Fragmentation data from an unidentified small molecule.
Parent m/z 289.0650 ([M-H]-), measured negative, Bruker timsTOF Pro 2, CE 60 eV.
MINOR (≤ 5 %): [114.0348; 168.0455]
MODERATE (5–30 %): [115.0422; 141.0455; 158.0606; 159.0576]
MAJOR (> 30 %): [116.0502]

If [M-H]- is correct, the neutral compound is 289.0650 + 1.0073 = 290.0723 Da.
Formula: C14H14N2O3S, -0.8 ppm, RDBE 9 (one of 54 candidates at 10 ppm).
Which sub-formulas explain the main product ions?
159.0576 C9H7N2O-, loss of C5H6O2S
141.0455 C9H5N2-, loss of C5H8O3S
116.0502 C8H6N-, loss of C6H7NO3S
114.0348 C8H4N-, loss of C6H9NO3S
In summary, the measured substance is O=C(NC1(C(=O)O)CCSC1)c1cccc2cc[nH]c12, of composition C14H14N2O3S.
